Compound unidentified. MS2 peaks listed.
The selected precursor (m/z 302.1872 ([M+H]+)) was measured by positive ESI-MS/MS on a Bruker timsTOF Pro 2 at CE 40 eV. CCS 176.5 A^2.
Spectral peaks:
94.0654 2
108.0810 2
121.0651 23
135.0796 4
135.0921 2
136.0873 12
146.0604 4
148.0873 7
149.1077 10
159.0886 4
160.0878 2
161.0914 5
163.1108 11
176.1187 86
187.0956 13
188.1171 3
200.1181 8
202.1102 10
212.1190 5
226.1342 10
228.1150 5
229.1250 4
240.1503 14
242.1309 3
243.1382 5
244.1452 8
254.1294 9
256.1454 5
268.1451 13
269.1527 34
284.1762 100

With [M+H]+ as the ion type, we get M = 302.1872 - 1.0073 = 301.1799.
Candidates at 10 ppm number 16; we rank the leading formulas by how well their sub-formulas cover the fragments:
C17H23N3O2 +3.0 ppm, 88%
C8H25FN7O2P +2.6 ppm, 79%
C10H20FN9O +8.1 ppm, 54%
C12H21F2N7 -9.1 ppm, 39%
C9H25ClFN7O +2.0 ppm, 38%
Final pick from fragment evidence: C17H23N3O2, at +3.0 ppm, RDBE 8.
Explained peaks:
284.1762 C17H22N3O+, loss of water (H2O)
269.1527 C16H19N3O+, loss of CH5O
268.1451 C16H18N3O+, loss of CH6O
240.1503 C15H18N3+, loss of C2H6O2
176.1187 C10H14N3+, loss of C7H10O2
136.0873 C7H10N3+, loss of C10H14O2
121.0651 C8H9O+, loss of C9H15N3O; methoxybenzyl
Observed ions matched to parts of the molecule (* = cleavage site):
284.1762 *C(C)CNc1nc(C)c(Cc2ccc(OC)cc2)c(C)n1
269.1527 *c1ccc(Cc2c(C)nc(NCC(C)O)nc2C)cc1
268.1451 *c1ccc(Cc2c(C)nc(NCC(C)O)nc2C)cc1
176.1187 *Cc1c(C)nc(NCC(*)C)nc1C
Taken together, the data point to COc1ccc(Cc2c(C)nc(NCC(C)O)nc2C)cc1 (C17H23N3O2).
